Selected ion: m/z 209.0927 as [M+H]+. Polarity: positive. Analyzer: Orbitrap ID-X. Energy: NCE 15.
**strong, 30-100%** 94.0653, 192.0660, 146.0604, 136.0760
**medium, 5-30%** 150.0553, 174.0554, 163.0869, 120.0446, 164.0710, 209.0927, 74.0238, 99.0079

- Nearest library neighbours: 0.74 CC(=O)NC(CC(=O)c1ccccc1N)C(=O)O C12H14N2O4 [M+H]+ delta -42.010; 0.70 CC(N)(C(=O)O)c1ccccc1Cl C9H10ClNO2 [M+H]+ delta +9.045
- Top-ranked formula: C10H12N2O3
- Annotate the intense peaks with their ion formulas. 192.0660 C10H10NO3+, 174.0554 C10H8NO2+, 146.0604 C9H8NO+, 136.0760 C8H10NO+, 94.0653 C6H8N+
- What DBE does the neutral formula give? 6
- Which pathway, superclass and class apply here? Amino acids and Peptides > Small peptides > Aminoacids
- Identify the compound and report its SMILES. Nc1ccccc1C(=O)CC(N)C(=O)O
- Which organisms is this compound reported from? Homo sapiens
